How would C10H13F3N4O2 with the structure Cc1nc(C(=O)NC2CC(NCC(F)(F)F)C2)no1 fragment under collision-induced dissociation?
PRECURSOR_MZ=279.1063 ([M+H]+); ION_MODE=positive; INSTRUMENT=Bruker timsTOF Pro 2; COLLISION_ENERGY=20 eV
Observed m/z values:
large (> 30 %): 152.069 [C6H9F3N+],279.107 [C10H14F3N4O2+]
medium (5–30 %): 110.022 [C3H3F3N+],138.066 [C6H8N3O+],195.074 [C7H10F3N2O+]
small (≤ 5 %): 96.045 [C5H6NO+],128.046 [C4H6N3O2+],180.077 [C8H10N3O2+]
